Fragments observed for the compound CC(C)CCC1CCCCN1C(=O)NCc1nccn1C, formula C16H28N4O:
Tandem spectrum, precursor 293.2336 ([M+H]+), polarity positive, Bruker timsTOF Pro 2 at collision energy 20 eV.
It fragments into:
strong (>30%): 156.1751 [C10H22N+] 138.0667 [C6H8N3O+]
medium (5-30%): 95.0608 [C5H7N2+]
weak (<5%): 182.1542 [C11H20NO+]
Ion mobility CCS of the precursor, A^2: 177.9
